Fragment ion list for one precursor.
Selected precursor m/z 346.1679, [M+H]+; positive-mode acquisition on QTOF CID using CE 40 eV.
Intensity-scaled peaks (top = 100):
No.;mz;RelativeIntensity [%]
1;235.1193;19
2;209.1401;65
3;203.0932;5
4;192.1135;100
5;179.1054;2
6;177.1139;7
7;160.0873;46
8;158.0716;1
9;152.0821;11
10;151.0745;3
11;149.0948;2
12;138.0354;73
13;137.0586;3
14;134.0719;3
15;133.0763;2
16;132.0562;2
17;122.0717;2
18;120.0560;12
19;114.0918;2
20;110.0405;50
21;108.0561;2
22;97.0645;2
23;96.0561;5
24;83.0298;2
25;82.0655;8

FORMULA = C17H20FN5O2
SMILES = COC1CC(CNC(=O)Cc2ncccc2F)N(c2ccncn2)C1
NAME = 2-(3-fluoropyridin-2-yl)-N-{[(2R,4R)-4-methoxy-1-(pyrimidin-4-yl)pyrrolidin-2-yl]methyl}acetamide
